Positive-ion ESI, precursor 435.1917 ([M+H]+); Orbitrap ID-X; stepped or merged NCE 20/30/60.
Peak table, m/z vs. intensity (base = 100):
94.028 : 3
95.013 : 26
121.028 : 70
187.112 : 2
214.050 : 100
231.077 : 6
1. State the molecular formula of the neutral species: C25H26N2O5
2. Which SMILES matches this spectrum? c1(OC)ccc(C2(CNC(=O)c3ccc(NC(=O)c4ccco4)cc3)CCOCC2)cc1
3. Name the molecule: JW 55
